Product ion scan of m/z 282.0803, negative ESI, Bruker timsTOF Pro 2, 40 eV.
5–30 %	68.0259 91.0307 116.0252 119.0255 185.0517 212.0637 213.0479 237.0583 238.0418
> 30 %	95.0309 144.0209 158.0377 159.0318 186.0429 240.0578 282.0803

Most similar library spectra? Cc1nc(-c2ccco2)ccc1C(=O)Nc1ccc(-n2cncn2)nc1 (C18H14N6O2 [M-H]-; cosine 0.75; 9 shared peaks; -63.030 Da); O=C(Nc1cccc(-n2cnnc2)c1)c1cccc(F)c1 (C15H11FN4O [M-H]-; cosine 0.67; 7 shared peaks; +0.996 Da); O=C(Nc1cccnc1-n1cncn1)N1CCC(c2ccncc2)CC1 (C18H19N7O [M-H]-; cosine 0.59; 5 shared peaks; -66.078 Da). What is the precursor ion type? [M-H]-. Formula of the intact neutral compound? C14H10FN5O. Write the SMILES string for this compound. O=C(Nc1ccc(-n2cncn2)nc1)c1ccc(F)cc1. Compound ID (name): 4-fluoro-N-[6-(1H-1,2,4-triazol-1-yl)pyridin-3-yl]benzamide.
